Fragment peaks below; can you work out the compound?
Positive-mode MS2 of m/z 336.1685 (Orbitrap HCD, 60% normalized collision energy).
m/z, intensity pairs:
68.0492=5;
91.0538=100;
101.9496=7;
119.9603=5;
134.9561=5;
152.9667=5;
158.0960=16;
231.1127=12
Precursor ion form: [M+Na]+. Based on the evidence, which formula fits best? C18H23N3O2. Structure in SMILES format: C1(C#N)C2CC(CN2C(=O)OC(C)(C)C)N1Cc1ccccc1.
